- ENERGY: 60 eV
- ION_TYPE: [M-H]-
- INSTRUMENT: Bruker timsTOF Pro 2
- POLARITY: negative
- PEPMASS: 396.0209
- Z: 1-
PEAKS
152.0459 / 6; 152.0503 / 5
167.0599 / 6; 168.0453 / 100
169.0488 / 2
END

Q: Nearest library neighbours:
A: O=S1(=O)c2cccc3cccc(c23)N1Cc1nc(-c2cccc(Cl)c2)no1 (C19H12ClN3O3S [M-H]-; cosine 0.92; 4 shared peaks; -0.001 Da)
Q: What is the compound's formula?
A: C19H12ClN3O3S
Q: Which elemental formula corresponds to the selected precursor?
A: C19H11ClN3O3S-
Q: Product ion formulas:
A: 152.0503 C11H6N-
Q: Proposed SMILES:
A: O=S1(=O)c2cccc3cccc(c23)N1Cc1nc(-c2ccc(Cl)cc2)no1
